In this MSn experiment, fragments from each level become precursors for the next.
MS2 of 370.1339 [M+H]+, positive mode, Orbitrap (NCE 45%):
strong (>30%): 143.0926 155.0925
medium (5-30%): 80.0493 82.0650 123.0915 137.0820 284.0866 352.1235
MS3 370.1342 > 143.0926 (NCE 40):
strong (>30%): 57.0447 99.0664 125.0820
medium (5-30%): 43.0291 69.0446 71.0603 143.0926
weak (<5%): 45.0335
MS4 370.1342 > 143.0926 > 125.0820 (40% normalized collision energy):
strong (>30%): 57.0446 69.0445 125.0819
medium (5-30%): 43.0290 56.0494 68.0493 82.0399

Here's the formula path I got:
C15H21FN5O3S+ -(C10H10FNO2S)-> C5H11N4O+ -(H2O)-> C5H9N4+
formula: C15H20FN5O3S
smiles: c1(C(C)O)nnc(N2CCN(S(=O)(=O)c3ccc(F)cc3)CC2)n1C
